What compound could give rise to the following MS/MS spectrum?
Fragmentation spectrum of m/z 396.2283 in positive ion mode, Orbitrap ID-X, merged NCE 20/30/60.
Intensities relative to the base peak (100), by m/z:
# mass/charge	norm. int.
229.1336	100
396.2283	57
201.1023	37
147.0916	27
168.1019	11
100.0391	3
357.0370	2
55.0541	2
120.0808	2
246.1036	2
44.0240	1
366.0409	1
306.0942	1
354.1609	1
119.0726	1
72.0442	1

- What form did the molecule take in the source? [M+H]+
- formula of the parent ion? C23H30N3O3+
- Which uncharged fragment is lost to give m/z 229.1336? C9H13NO2
- Molecular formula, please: C23H29N3O3
- Functional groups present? amide; lactam; benzene ring
- 2D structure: O=C(NC1CCCC1)C1CC(=O)N(c2ccc3c(c2)CCN3C(=O)C2CCC2)C1
